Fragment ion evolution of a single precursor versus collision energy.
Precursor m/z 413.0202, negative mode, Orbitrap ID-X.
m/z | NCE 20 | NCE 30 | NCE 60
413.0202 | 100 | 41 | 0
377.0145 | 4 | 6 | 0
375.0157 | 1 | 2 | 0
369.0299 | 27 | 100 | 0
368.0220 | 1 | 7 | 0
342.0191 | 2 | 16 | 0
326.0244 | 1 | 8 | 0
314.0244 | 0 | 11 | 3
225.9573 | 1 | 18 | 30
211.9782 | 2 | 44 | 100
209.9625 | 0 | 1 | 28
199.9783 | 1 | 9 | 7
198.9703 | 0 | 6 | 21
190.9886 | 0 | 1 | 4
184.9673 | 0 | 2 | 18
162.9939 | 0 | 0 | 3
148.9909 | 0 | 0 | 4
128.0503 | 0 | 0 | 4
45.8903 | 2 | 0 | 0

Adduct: [M-H]-
Formula: C19H12Cl2N4O3
Smiles: n1c(-n2[nH]c(C)c(C3OC(=O)c4ccccc43)c2=O)[nH]c2ccc(Cl)c(Cl)c12
